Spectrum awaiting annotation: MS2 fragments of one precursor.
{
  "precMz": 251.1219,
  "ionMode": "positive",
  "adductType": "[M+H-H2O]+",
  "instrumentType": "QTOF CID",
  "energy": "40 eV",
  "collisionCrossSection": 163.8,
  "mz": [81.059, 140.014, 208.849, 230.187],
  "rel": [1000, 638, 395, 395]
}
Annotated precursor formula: C13H19N2OS+
From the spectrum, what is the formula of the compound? C13H20N2O2S
Which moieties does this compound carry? alcohol, urea, thiophene
Best-matching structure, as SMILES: Cc1ccc(NC(=O)NCC2CCCCC2O)s1
